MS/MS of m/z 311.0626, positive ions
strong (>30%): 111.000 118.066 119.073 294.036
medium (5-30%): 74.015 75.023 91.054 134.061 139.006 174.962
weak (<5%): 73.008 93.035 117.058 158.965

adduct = [M+H]+
neutral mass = 310.0543
candidate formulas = C11H10N4O7 (+1.2 ppm), C7H14F4N4OS2 (+2.6 ppm), C12H11F5N2S (-3.2 ppm), C14H15ClN2O2S (+3.4 ppm), C10H13F2N2O5P (+7.4 ppm); 85 CHNOPSFCl formulas within 10 ppm
formula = C14H15ClN2O2S
precursor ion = C14H16ClN2O2S+
smiles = NC(CNS(=O)(=O)c1ccccc1Cl)c1ccccc1
name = N-(2-amino-2-phenylethyl)-2-chlorobenzene-1-sulfonamide
instrument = Bruker timsTOF Pro 2
collision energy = 20/40/60 eV combined
ccs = 170.4
